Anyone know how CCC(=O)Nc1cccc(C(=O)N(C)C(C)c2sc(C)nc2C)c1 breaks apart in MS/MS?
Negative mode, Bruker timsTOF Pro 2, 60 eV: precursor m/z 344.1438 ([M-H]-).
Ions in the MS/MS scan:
92.051 100 C6H6N-
147.069 85 C9H9NO-
149.074 76
118.029 52 C7H4NO-
148.077 30 C9H10NO-
118.066 8 C8H8N-
118.033 7
117.044 4 C7H5N2-
